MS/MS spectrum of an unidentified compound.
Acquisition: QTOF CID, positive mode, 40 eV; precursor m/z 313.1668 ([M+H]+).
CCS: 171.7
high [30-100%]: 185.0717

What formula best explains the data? C17H20N4O2
What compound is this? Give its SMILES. Cn1ncc(C(=O)N2CCCC(C(N)=O)C2)c1-c1ccccc1
